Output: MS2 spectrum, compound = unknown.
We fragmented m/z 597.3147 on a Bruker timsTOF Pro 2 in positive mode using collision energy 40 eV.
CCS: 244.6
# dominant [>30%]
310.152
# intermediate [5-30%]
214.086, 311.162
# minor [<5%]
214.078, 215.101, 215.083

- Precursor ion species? [2M+Na]+
- So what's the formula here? C16H21N3O2
- SMILES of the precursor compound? CCOc1ccc(NC(=O)CCn2nc(C)cc2C)cc1
